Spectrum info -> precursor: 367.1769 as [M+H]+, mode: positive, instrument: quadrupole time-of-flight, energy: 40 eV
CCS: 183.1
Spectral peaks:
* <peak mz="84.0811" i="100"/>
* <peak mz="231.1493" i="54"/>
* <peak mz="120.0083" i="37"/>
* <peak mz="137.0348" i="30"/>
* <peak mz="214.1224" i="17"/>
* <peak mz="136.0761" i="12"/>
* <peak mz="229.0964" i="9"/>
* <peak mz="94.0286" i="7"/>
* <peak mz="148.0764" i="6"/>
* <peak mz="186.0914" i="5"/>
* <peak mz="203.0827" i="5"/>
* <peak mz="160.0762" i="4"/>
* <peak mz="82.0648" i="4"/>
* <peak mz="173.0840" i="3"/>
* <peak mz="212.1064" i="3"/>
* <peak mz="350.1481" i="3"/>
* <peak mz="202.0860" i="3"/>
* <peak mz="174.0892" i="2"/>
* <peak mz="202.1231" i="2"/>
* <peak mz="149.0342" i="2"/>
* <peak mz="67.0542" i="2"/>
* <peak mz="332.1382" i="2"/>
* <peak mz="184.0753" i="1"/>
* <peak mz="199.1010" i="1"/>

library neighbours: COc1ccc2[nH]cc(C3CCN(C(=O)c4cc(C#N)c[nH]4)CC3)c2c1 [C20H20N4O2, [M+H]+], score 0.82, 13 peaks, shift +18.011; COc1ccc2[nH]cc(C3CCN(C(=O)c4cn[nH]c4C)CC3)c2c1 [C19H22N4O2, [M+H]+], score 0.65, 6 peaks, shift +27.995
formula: C20H22N4O3
fragments: 231.1493 C14H19N2O+, 120.0083 C6H2NO2+, 84.0811 C5H10N+
groups: amide, methoxy, benzene ring, indole, piperidine
smiles: COc1ccc2[nH]cc(C3CCN(C(=O)c4cc(C(N)=O)c[nH]4)CC3)c2c1
